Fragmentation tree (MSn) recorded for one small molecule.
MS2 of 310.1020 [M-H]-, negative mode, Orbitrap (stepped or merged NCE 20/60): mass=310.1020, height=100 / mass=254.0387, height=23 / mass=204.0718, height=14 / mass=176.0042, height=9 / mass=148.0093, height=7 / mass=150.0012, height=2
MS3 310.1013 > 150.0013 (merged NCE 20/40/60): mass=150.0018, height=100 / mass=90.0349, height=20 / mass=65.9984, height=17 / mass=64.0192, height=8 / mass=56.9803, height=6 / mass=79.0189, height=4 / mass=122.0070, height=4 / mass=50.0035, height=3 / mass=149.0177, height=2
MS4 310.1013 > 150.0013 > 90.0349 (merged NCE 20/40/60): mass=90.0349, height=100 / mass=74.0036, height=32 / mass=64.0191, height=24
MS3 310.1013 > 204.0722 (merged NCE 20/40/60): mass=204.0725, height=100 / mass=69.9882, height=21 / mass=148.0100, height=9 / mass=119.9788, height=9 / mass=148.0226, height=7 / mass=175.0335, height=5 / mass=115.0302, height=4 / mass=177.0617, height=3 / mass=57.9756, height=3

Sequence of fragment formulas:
C17H16N3OS- -(C6H4NO)-> C11H12N2S-
{"formula": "C17H17N3OS", "smiles": "CCC1CCc2c(sc(NC(=O)c3ccncc3)c2C#N)C1"}
